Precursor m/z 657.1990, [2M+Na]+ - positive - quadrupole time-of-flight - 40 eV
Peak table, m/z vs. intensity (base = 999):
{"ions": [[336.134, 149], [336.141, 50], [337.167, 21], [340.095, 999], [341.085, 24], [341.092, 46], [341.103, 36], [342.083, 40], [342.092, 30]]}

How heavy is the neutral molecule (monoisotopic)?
317.1045
Based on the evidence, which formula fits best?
C12H19N3O5S
Which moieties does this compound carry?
carboxylic acid, methoxy, sulfonamide, piperidine, pyrazole
Inferred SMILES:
COCCn1cc(S(=O)(=O)N2CCCCC2C(=O)O)cn1
